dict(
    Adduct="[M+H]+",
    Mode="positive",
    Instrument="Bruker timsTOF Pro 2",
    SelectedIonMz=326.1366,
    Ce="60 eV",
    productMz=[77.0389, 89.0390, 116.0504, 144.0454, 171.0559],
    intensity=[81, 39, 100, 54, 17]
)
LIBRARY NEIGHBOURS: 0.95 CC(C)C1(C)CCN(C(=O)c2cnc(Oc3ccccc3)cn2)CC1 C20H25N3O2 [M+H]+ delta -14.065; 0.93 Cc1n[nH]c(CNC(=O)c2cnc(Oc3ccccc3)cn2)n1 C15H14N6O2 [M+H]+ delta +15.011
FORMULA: C15H15N7O2
FRAGMENTS: 171.0559 C10H7N2O+, 77.0389 C6H5+
DIAGNOSTIC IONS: 77.0389 = phenyl
SMILES: CC(NC(=O)c1cnc(Oc2ccccc2)cn1)c1nnnn1C
NAME: N-[1-(1-methyl-1H-1,2,3,4-tetrazol-5-yl)ethyl]-5-phenoxypyrazine-2-carboxamide
